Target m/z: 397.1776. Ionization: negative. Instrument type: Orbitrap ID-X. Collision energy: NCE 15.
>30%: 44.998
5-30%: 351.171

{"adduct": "[M+HCOO]-", "neutral_mass": "352.1787", "formula": "C21H24N2O3", "precursor_ion": "C22H25N2O5-", "fragments": "351.171 C21H23N2O3-", "neutral_losses": "CH2O2 (formic acid from the adduct) to 351.171", "groups": "amide; lactam; methoxy; benzene ring", "smiles": "COc1ccc(N2CC(CNC(=O)c3ccc(C)c(C)c3)CC2=O)cc1"}
